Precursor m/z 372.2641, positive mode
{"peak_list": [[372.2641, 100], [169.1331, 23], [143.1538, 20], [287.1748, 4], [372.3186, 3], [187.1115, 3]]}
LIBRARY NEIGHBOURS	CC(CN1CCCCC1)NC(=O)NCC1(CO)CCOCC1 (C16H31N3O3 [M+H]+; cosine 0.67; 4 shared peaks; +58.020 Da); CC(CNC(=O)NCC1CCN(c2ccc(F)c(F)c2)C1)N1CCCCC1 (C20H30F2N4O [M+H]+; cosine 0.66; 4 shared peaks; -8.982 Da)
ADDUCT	[M+H]+
FORMULA	C22H33N3O2
NEUTRAL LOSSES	C5H11N (piperidine) to 287.1748
RDBE	8
SMILES	CC(CN1CCCCC1)NC(=O)NC1c2ccccc2CC12CCOCC2
NAME	3-{1,3-dihydrospiro[indene-2,4'-oxan]-3-yl}-1-[1-(piperidin-1-yl)propan-2-yl]urea
INSTRUMENT	Orbitrap ID-X
COLLISION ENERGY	NCE 20%
